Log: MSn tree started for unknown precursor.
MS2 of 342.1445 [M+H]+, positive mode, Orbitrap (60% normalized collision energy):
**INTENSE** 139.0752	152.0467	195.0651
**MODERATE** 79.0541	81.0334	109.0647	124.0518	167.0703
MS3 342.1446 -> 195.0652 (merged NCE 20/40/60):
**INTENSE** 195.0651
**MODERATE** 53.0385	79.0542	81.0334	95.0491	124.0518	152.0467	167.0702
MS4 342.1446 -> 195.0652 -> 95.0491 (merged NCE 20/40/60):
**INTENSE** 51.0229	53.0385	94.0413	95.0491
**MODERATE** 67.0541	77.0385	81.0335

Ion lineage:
C18H20N3O4+ -(C8H9N3)-> C10H11O4+
Molecular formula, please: C18H19N3O4
What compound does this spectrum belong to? 3,4,5-trimethoxy-N-(1-methyl-1H-benzimidazol-2-yl)benzamide
Q: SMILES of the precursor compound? COc1cc(C(=O)Nc2nc3ccccc3n2C)cc(OC)c1OC
